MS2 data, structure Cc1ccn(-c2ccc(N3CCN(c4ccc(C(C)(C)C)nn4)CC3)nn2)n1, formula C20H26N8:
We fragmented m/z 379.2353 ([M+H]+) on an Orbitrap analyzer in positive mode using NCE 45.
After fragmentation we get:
163.1102=12.0
178.1337=100.0
202.1085=69.9
204.1494=16.8
228.1243=25.6
379.2346=6.9
